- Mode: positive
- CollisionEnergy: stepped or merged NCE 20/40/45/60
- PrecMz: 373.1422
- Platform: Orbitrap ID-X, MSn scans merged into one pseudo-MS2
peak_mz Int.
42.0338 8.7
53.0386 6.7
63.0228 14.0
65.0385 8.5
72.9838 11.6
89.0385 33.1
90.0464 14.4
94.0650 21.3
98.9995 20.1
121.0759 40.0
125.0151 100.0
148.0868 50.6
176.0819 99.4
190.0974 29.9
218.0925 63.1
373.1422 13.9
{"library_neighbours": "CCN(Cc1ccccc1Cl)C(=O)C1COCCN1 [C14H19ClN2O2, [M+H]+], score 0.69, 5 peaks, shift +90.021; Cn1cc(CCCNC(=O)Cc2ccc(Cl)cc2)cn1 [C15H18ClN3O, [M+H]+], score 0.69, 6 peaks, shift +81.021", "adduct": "[M+H]+", "neutral_mass": "372.1353", "formula": "C19H21ClN4O2", "precursor_ion": "C19H22ClN4O2+", "groups": "amide, benzene ring, pyrazole, pyrimidine, aryl chloride", "smiles": "Cc1nc2cc(=O)[nH]n2c(C)c1CCC(=O)N(C)Cc1ccc(Cl)cc1"}
